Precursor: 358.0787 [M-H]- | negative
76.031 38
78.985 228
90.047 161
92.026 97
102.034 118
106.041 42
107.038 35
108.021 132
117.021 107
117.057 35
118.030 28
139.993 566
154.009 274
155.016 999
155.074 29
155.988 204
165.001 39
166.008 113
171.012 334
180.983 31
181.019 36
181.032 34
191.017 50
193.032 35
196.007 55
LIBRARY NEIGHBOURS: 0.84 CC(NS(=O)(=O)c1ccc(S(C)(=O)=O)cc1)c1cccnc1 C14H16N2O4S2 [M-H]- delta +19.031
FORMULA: C15H21NO5S2
SMILES: C1CC2(C1)C(NS(=O)(=O)c1ccc(S(C)(=O)=O)cc1)CC2OC
NAME: 4-methanesulfonyl-N-{3-methoxyspiro[3.3]heptan-1-yl}benzene-1-sulfonamide
INSTRUMENT: Bruker timsTOF Pro 2
COLLISION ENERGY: 60 eV
CCS: 196.8
